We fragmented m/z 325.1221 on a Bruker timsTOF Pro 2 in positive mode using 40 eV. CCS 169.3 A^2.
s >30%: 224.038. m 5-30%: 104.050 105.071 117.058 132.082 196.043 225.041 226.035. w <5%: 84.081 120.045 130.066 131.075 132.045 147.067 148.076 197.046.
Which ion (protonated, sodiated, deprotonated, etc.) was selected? [M+H]+. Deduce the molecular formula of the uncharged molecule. C15H20N2O4S. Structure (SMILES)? O=C(c1cccc(N2CCCS2(=O)=O)c1)N1CCCC(O)C1.
